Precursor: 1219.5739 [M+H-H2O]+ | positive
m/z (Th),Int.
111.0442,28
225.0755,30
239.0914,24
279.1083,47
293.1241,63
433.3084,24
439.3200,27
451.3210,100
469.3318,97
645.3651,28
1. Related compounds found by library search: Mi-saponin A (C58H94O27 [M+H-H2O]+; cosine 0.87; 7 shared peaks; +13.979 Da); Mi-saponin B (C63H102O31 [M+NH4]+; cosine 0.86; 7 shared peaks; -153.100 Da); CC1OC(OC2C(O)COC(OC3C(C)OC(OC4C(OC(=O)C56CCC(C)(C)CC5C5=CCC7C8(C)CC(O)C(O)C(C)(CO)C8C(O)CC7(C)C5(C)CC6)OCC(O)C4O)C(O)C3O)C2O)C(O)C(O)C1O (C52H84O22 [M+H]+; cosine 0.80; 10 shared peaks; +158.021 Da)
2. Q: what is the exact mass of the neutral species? 1236.5775
3. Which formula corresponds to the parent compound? C58H92O28
4. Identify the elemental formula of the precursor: C58H91O27+
5. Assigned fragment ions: 645.3651 C36H53O10+; 293.1241 C12H21O8+; 279.1083 C11H19O8+; 111.0442 C6H7O2+
6. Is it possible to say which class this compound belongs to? Lipids and lipid-like molecules > Prenol lipids > Terpene glycosides
7. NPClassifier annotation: Terpenoids; Triterpenoids
8. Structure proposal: CC1OC(OC2C(O)COC(OC3C(C)OC(OC4C(OC(=O)C56CCC(C)(C)CC5C5=CCC7C8(C)CC(O)C(OC9OC(C(=O)O)C(O)C(O)C9O)C(C)(CO)C8C(O)CC7(C)C5(C)CC6)OCC(O)C4O)C(O)C3O)C2O)C(O)C(O)C1O
9. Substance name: Butyroside C
10. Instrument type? Orbitrap ID-X
11. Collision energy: NCE 15
